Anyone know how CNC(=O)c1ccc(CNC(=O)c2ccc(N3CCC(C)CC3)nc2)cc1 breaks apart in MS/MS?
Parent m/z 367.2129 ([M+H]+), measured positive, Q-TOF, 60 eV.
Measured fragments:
ProductMz INTENSITY assignment
91.056 7 C7H7+
98.098 6 C6H12N+
107.061 4 C6H7N2+
120.082 100 C8H10N+
121.041 4 C6H5N2O+
133.041 10 C7H5N2O+
148.076 11 C9H10NO+
175.124 4 C11H15N2+
176.083 5 C9H10N3O+
176.131 4 C11H16N2+
203.119 25 C12H15N2O+
266.093 3 C15H12N3O2+
